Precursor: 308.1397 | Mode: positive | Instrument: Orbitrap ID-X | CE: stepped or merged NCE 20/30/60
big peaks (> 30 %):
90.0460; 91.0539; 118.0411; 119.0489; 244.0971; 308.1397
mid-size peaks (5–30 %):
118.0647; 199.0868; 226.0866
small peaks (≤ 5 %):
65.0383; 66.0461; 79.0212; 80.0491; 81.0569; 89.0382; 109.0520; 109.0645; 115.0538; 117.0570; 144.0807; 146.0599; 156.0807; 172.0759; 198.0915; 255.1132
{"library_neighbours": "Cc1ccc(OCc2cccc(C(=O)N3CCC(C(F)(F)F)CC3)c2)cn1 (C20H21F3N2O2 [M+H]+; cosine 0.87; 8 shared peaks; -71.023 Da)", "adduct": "[M+H]+", "candidate_formulas": "C11H22F4NO2P (0.0 ppm), C12H22ClF4NO (-0.6 ppm), C18H17N3O2 (+1.1 ppm), C13H18ClN7 (+3.9 ppm), C8H18FN9OS (-4.8 ppm); 18 CHNOPSFCl formulas within 5 ppm", "formula": "C18H17N3O2", "fragments": "199.0868 C12H11N2O+, 119.0489 C8H7O+, 118.0411 C8H6O+, 91.0539 C7H7+, 90.0460 C7H6+", "diagnostic_ions": "91.0539 = benzyl/tropylium", "groups": "amide, nitrile, benzene ring, pyridine", "smiles": "Cc1ccc(OCc2cccc(C(=O)N3CC(C#N)C3)c2)cn1"}
